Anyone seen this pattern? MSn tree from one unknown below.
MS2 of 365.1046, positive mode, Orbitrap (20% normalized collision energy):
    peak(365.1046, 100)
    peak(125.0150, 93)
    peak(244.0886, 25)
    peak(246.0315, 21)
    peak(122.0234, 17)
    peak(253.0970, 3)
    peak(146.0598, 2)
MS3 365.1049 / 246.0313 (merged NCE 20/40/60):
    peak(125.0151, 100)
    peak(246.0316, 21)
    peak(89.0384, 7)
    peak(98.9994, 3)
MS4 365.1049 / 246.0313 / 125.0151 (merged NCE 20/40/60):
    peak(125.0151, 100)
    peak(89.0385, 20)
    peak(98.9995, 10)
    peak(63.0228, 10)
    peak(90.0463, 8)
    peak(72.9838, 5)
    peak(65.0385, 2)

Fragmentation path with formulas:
C21H18ClN2O2+, minus C8H9N gives C13H9ClNO2+, minus C6H3NO2 gives C7H6Cl+
{"adduct": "[M+H]+", "formula": "C21H17ClN2O2", "smiles": "O=C(c1ccc(=O)n(Cc2ccccc2Cl)c1)N1CCc2ccccc21"}
